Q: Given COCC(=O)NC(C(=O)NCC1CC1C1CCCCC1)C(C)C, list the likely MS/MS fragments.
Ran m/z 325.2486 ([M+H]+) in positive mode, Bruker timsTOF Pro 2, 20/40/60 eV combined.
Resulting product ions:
144.102:999[C7H14NO2+] 154.159:388[C10H20N+] 81.071:261[C6H9+] 95.086:237[C7H11+] 172.097:184[C8H14NO3+] 84.081:176[C5H10N+] 137.133:160[C10H17+] 116.107:64[C6H14NO+] 325.250:53[C18H33N2O3+] 79.055:39[C6H7+] 86.097:28[C5H12N+]
